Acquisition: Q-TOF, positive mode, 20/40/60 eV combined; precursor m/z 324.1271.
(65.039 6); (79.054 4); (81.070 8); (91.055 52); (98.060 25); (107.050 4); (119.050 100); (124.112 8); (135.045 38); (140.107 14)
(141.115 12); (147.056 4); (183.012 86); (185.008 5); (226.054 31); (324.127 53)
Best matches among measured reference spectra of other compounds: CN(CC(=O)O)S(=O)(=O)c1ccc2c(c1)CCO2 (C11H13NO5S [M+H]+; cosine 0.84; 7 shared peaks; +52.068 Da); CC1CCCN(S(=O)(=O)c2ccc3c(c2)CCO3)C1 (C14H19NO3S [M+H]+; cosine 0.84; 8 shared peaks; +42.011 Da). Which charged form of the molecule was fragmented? [M+H]+. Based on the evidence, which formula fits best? C16H21NO4S. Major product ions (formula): 226.054 C10H12NO3S+, 183.012 C8H7O3S+, 119.050 C8H7O+, 98.060 C5H8NO+, 91.055 C7H7+. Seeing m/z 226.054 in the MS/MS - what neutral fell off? C6H10O. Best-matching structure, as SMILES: O=S(=O)(c1ccc2c(c1)CCO2)N1CCOC2CCCCC21.
